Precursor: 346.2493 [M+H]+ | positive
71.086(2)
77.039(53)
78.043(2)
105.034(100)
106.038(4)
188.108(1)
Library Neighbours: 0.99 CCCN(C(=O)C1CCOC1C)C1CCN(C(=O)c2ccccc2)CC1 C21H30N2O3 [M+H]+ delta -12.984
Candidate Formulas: C13H31N9S (-0.8 ppm), C20H31N3O2 (+1.1 ppm), C15H32ClN7 (+3.6 ppm), C15H29F2N7 (-9.3 ppm); 13 CHNOPSFCl formulas within 10 ppm
Formula: C20H31N3O2
Precursor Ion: C20H32N3O2+
Groups: amide, urea, benzene ring, piperidine
Smiles: CCN(C(=O)NC1CCN(C(=O)c2ccccc2)CC1)C(C)C(C)C
Instrument: Bruker timsTOF Pro 2
Collision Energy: 60 eV
Ccs: 184.2
